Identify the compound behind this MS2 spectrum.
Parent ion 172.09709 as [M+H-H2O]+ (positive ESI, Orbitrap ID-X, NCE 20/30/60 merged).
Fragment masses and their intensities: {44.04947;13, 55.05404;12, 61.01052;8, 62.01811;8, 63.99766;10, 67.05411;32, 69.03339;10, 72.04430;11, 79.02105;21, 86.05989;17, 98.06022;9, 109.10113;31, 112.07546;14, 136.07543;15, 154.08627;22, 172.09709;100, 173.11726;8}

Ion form [M+H-H2O]+; neutral M computed as 172.09709 + 17.0033 = 189.1004.
There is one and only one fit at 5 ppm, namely C8H15NO4 (error +1.4 ppm, RDBE 2).
Fragments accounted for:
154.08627 C8H12NO2+, loss of water (H2O)
136.07543 C8H10NO+, loss of two waters (H4O2)
112.07546 C6H10NO+, loss of C2H4O2
86.05989 C4H8NO+, loss of C4H6O2
67.05411 C5H7+, loss of C3H7NO3
Biosynthetic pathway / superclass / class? Alkaloids; Lysine alkaloids; Indolizidine alkaloids
The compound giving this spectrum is castanospermine, C8H15NO4, SMILES OC1CN2CCC(O)C2C(O)C1O.
